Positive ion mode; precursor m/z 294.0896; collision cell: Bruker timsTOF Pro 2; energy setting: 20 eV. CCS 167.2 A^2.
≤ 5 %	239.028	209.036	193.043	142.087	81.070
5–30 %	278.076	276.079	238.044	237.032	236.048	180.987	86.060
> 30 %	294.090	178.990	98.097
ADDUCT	[M+H]+
NEUTRAL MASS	293.0819
PRECURSOR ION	C15H17ClNO3+
FRAGMENTS	276.079 C15H15ClNO2+; 236.048 C12H11ClNO2+; 178.990 C9H4ClO2+; 98.097 C6H12N+; 86.060 C4H8NO+
NEUTRAL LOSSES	H2O (water) to 276.079
FORMULA	C15H16ClNO3
RDBE	8
GROUPS	amide; benzene ring; morpholine; furan; aryl chloride
SMILES	CC1CN(C(=O)c2cc3cc(Cl)ccc3o2)CC(C)O1
